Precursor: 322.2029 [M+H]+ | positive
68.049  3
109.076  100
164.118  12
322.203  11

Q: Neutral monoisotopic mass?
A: 321.1953
Q: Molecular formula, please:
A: C19H23N5
Q: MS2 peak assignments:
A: 164.118 C9H14N3+; 109.076 C6H9N2+
Q: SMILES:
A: Cc1nn(C)cc1CN1CC(n2c(C3CC3)nc3ccccc32)C1
Q: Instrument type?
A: Orbitrap ID-X
Q: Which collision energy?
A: stepped or merged NCE 20/30/60
